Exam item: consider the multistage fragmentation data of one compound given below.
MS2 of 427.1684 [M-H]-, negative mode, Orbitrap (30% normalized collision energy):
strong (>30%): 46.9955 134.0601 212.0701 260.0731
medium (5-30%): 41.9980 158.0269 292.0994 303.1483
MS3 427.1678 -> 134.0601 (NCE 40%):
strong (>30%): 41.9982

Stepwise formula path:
C23H27N2O4S- -(C15H19NO3S)-> C8H8NO-
FORMULA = C23H28N2O4S
SMILES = C(=O)(OC)C(CCSC)NC(=O)C(Cc1ccccc1)NC(=O)c1ccc(C)cc1
